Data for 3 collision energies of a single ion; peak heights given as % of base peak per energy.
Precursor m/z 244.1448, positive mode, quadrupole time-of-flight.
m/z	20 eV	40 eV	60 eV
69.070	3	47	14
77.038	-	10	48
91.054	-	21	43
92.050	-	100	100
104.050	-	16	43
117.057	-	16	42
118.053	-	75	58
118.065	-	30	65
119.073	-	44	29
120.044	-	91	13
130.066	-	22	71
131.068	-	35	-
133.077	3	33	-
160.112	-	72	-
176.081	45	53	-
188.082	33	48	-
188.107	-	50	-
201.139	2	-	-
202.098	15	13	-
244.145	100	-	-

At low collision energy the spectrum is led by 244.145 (C14H18N3O+); at high energy, 92.050 (C6H6N+) takes over.
{"adduct": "[M+H]+", "formula": "C14H17N3O", "smiles": "Cc1nnc(-c2cccc(NCC3CC3C)c2)o1"}
